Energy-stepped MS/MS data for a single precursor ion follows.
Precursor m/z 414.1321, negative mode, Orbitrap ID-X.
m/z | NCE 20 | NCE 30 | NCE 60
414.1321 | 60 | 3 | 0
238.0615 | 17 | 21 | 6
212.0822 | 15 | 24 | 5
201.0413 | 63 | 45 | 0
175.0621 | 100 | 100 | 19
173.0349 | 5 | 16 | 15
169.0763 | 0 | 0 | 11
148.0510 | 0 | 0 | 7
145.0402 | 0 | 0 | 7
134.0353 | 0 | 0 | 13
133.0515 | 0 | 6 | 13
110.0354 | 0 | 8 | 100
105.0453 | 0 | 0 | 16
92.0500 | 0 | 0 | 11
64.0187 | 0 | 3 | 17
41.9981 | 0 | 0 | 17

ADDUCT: [M-H]-
FRAGMENTS: 238.0615 C13H8N3O2-; 212.0822 C12H10N3O-; 201.0413 C9H5N4O2-; 175.0621 C8H7N4O-; 169.0763 C11H9N2-; 133.0515 C6H5N4-; 105.0453 C6H5N2-; 92.0500 C6H6N-
FORMULA: C21H17N7O3
SMILES: Cc1c(C(=O)Nc2cccc(C(=O)Nc3ccncc3)c2)cnn1-c1ccc(=O)[nH]n1
